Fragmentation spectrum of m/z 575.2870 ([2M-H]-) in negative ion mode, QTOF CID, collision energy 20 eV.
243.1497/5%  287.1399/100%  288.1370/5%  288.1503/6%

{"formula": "C16H20N2O3", "fragments": "287.1399 C16H19N2O3-; 243.1497 C15H19N2O-", "smiles": "Cc1nc(C(=O)N(C)CC2CC=CCC2)ccc1C(=O)O"}
